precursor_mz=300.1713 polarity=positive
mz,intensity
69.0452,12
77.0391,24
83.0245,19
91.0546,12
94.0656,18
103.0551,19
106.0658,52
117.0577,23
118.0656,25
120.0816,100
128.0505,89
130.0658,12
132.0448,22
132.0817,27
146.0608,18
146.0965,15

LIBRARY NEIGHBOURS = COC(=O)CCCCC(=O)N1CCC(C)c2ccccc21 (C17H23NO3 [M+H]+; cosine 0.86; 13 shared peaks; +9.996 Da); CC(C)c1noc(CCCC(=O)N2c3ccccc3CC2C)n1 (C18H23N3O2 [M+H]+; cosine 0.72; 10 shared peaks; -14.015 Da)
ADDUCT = [M+H]+
FORMULA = C17H21N3O2
FRAGMENTS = 132.0817 C9H10N+, 128.0505 C9H6N+, 120.0816 C8H10N+, 118.0656 C8H8N+, 106.0658 C7H8N+
SMILES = Cc1noc(CCC(=O)N2CCCC(C)c3ccccc32)n1
INSTRUMENT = Bruker timsTOF Pro 2
COLLISION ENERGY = 60 eV
CCS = 170.8
